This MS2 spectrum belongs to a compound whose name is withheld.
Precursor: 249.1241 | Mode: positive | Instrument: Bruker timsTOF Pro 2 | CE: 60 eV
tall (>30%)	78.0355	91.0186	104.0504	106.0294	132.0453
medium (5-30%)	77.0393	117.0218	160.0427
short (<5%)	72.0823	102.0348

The [M+H]+ assignment implies a neutral mass of 249.1241 - 1.0073 = 248.1168 Da.
Mass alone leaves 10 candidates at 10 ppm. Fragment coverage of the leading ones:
C10H17FN2O4 -1.7 ppm, 8%
C13H16N2O3 +2.9 ppm, 86%
C11H13FN6 -7.0 ppm, 15%
C7H17N6O2P +7.1 ppm, 28%
C8H16F4N2O2 +8.2 ppm, 8%
The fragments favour C13H16N2O3 (+2.9 ppm; RDBE 7).
Interpretation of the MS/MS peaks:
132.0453 C8H6NO+, loss of C5H11NO2
117.0218 C7H3NO+, loss of C6H14NO2
104.0504 C7H6N+, loss of C6H11NO3
78.0355 C5H4N+, loss of C8H13NO3
77.0393 C6H5+, loss of C7H12N2O3; phenyl
Fragment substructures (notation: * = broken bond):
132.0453 *c1cccc2oc(C)nc12
117.0218 *c1nc2c(*)cccc2o1
The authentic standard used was N-[(2R)-1-hydroxypropan-2-yl]-N,2-dimethyl-1,3-benzoxazole-4-carboxamide, C13H16N2O3, SMILES Cc1nc2c(C(=O)N(C)C(C)CO)cccc2o1.
